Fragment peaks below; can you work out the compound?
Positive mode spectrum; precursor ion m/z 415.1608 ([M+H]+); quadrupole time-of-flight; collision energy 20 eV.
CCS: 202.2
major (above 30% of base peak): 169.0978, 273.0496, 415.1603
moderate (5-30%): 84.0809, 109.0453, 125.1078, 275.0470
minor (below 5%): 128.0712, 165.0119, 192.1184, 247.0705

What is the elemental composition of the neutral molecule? C21H23FN4O2S
SMILES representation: C1CCN(C(=O)c2cc3c(C)nn(Cc4ccc(F)cc4)c3s2)CC1NC(C)=O
